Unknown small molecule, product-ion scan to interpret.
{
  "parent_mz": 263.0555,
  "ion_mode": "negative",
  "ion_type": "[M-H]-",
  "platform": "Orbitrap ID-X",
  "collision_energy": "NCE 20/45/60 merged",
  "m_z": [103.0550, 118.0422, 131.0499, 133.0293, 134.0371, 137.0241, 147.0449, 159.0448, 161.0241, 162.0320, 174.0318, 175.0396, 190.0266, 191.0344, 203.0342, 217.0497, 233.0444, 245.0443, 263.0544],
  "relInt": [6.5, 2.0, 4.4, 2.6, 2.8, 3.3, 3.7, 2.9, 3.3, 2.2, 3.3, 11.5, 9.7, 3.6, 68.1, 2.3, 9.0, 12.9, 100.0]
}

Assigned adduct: [M-H]-. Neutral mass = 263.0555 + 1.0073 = 264.0628 Da.
Exam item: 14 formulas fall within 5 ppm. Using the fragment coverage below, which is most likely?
C11H14F2O3S -1.5 ppm, 86%
C13H12O6 -2.3 ppm, 92%
C5H15F2N4O2PS +2.4 ppm, 93%
Coverage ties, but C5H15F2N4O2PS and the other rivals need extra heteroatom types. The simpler C13H12O6 is right (-2.3 ppm; RDBE 8).
The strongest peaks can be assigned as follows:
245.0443 C13H9O5-, loss of water (H2O)
233.0444 C12H9O5-, loss of formaldehyde (CH2O)
203.0342 C11H7O4-, loss of C2H4O2
190.0266 C10H6O4-, loss of C3H5O2
175.0396 C10H7O3-, loss of C3H4O3
147.0449 C9H7O2-, loss of C4H4O4
131.0499 C9H7O-, loss of C4H4O5
The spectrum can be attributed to Penialidin F, C13H12O6, CC1(O)Cc2oc3cc(O)c(O)cc3c(=O)c2CO1.
What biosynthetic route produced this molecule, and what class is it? Polyketides; Chromanes; Chromones
Anyone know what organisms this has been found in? Penicillium simplicissimum, Penicillium janthinellum, Penicillium ianthinellum
